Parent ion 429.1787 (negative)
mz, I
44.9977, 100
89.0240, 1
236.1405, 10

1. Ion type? [M+HCOO]-
2. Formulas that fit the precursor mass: C13H24N10O2S (+0.1 ppm), C17H25FN4O5 (-1.0 ppm), C20H24N4O4 (+1.9 ppm), C11H29N8O3PS (-4.2 ppm), C18H21FN8O (-4.5 ppm); 39 CHNOPSFCl formulas within 5 ppm
3. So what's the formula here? C20H24N4O4
4. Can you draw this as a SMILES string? O=C(Cn1nc(-c2ccccc2)oc1=O)N1CCCC(C(=O)NCC2CC2)C1
5. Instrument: Orbitrap ID-X
6. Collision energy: NCE 15%
